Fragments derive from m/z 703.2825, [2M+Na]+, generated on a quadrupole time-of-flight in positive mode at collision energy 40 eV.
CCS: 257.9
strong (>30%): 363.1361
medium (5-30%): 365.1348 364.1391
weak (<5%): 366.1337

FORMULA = C16H24N2O4S
